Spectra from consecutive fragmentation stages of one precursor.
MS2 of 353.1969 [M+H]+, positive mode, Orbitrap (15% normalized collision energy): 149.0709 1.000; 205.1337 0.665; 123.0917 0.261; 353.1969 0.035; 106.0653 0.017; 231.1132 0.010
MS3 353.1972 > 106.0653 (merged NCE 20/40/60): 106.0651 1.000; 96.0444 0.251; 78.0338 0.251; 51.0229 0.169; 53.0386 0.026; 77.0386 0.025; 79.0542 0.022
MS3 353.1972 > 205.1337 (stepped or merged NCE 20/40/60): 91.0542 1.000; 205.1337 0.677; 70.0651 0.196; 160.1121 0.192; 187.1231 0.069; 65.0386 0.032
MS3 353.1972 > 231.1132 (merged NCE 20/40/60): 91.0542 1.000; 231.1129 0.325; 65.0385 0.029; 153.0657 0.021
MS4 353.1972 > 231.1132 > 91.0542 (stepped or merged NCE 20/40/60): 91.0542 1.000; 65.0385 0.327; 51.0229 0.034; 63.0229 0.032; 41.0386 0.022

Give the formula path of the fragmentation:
C20H25N4O2+ -(C13H17N3O2)-> C7H8N+
C20H25N4O2+ -(C8H8N2O)-> C12H17N2O+
C20H25N4O2+ -(C7H10N2)-> C13H15N2O2+ -(C6H8N2O2)-> C7H7+
Formula	C20H24N4O2
Smiles	CC(NC(=O)NC1CCCN(Cc2ccccc2)C1=O)c1ccccn1
